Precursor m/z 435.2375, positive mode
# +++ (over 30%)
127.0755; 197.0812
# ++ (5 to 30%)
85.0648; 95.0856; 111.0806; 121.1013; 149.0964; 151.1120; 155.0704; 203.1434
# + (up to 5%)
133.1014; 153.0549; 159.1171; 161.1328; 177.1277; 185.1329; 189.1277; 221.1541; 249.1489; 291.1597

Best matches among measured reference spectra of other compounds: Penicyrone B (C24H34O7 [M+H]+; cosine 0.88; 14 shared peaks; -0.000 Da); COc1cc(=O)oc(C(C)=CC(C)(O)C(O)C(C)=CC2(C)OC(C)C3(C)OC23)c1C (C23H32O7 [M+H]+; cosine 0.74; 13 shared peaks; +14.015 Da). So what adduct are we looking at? [M+H]+. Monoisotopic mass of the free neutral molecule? 434.2305. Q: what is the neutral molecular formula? C24H34O7. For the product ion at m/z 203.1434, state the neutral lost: C10H16O6. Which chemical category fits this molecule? Fatty Acyls / Fatty alcohols. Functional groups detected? alcohol, methoxy, epoxide. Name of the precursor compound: Verrucosidinol. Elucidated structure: COc1c(C)c(C(C)(O)C(O)C(C)=CC(C)=CC2(C)OC(C)C3(C)OC23)oc(=O)c1C. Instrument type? Orbitrap ID-X. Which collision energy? NCE 20.
